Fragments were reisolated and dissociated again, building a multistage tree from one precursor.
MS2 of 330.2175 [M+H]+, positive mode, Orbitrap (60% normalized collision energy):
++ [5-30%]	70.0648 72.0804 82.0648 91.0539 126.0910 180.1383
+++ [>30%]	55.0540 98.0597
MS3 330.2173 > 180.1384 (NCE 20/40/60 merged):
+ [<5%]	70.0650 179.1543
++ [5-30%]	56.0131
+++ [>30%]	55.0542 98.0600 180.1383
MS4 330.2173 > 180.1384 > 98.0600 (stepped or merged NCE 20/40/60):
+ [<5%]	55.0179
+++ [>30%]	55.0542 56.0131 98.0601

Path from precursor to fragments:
C19H28N3O2+ -(C8H10N2O)-> C11H18NO+ -(C6H10)-> C5H8NO+
What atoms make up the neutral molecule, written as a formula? C19H27N3O2. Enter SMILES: O=C(CC1CCN(C(=O)NCc2ccccc2)CC1)N1CCCC1.
